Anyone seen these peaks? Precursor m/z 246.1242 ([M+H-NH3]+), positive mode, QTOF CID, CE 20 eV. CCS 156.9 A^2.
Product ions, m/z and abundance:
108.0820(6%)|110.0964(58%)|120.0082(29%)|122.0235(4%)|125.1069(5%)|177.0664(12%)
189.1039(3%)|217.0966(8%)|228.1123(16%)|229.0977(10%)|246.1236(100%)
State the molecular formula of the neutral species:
C13H18N4O2
Major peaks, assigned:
229.0977 C13H13N2O2+; 228.1123 C13H14N3O+; 177.0664 C9H9N2O2+; 120.0082 C6H2NO2+; 110.0964 C7H12N+
Present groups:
amide; secondary amine; pyrrolidine
Record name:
N2-[1-(pyrrolidin-3-yl)cyclopropyl]-1H-pyrrole-2,5-dicarboxamide
2D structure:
NC(=O)c1ccc(C(=O)NC2(C3CCNC3)CC2)[nH]1
